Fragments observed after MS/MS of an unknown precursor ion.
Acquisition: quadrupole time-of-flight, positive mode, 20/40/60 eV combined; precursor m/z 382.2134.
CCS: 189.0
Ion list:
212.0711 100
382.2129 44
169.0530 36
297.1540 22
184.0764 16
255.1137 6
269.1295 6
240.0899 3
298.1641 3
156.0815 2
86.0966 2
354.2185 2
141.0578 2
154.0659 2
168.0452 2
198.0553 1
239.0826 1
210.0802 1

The [M+H]+ assignment implies a neutral mass of 382.2134 - 1.0073 = 381.2061 Da.
51 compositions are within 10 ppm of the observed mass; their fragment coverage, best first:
C22H27N3O3 +2.3 ppm, 88%
C17H28ClN7O +4.6 ppm, 79%
C12H25F2N9O3 +3.4 ppm, 59%
C15H32FN5OS2 +7.6 ppm, 58%
C17H25F2N7O -7.2 ppm, 40%
Chosen: C22H27N3O3. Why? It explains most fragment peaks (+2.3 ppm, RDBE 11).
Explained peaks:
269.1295 C16H17N2O2+, loss of C6H11NO
255.1137 C15H15N2O2+, loss of C7H13NO
212.0711 C13H10NO2+, loss of C9H18N2O
184.0764 C12H10NO+, loss of C10H18N2O2
169.0530 C11H7NO+, loss of C11H21N2O2
Matched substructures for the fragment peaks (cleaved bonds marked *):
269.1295 *N(C(=O)c1ccc(OC)c(-c2ccccn2)c1)C(*)(C)C
255.1137 *CCN(*)C(=O)c1ccc(OC)c(-c2ccccn2)c1
212.0711 *C(=O)c1ccc(OC)c(-c2ccccn2)c1
184.0764 *c1ccc(OC)c(-c2ccccn2)c1
Annotated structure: 4-[4-methoxy-3-(pyridin-2-yl)benzoyl]-3,3-dimethyl-1-propylpiperazin-2-one (C22H27N3O3), CCCN1CCN(C(=O)c2ccc(OC)c(-c3ccccn3)c2)C(C)(C)C1=O
